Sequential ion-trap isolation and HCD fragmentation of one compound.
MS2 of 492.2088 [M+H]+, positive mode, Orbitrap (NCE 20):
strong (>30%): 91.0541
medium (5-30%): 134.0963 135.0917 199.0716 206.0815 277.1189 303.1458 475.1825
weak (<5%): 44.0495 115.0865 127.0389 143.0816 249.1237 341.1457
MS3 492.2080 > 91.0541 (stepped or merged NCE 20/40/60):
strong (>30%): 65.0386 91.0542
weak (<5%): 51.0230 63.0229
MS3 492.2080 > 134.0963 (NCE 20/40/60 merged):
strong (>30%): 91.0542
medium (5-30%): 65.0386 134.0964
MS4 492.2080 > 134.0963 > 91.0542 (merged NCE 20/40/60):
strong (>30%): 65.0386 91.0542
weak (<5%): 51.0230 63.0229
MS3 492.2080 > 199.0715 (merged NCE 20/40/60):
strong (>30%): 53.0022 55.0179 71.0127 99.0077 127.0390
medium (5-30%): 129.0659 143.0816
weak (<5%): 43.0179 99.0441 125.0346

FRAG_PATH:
C22H30N5O8+ -(C15H23N5O8)-> C7H7+
C22H30N5O8+ -(C13H18N4O8)-> C9H12N+ -(C2H5N)-> C7H7+
C22H30N5O8+ -(C14H19N3O4)-> C8H11N2O4+
Question: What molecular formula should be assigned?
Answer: C22H29N5O8
Question: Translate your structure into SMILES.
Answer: C(=O)(C=CC(=O)OCC)N(CC(N)=O)NC(=O)C(C)NC(=O)C(C)NC(=O)OCc1ccccc1
